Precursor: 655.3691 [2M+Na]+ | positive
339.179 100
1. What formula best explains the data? C17H24N4O2
2. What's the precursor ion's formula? C34H48N8NaO4+
3. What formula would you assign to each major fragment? 339.179 C17H24N4NaO2+
4. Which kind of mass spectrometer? Bruker timsTOF Pro 2
5. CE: 20/40/60 eV combined
6. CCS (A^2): 247.9
